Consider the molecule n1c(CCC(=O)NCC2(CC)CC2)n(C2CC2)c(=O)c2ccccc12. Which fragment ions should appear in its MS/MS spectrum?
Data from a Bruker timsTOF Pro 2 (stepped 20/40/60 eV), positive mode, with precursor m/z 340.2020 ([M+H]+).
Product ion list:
mz_array: [173.071, 201.066, 213.102, 241.098, 340.202]
intensity_array: [13, 18, 5, 100, 19]
CCS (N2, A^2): 188.7
